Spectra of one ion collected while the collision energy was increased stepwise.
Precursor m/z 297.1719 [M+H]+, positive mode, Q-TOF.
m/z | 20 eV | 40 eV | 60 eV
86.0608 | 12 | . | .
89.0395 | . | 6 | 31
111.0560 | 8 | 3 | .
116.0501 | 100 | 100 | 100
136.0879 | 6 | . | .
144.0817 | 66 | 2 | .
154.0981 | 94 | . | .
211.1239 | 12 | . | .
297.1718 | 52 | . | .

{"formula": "C17H20N4O", "smiles": "CCC(NC1CC(O)C1n1cccn1)c1ccc(C#N)cc1"}
